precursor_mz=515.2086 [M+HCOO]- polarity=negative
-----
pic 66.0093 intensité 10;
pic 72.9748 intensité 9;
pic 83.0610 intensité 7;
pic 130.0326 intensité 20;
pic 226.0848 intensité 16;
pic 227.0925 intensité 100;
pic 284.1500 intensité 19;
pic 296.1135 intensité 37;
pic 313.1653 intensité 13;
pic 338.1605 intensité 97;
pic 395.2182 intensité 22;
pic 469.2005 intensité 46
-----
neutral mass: 470.2100
formula: C23H30N6O3S
neutral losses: CH2O2 (formic acid from the adduct) to 469.2005
smiles: CCCn1c(=O)c2ccc(C(=O)NC3CCCC3)cc2n2c(SCC(=O)NC(C)C)nnc12
instrument: Orbitrap ID-X, MSn scans merged into one pseudo-MS2
collision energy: merged NCE 15/20/40/60
